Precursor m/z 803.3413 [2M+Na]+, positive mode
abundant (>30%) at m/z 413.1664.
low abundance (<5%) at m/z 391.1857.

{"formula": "C21H24F2N2O3", "precursor_ion": "C42H48F4N4NaO6+", "instrument": "Bruker timsTOF Pro 2", "collision_energy": "20 eV", "ccs": "278.4"}
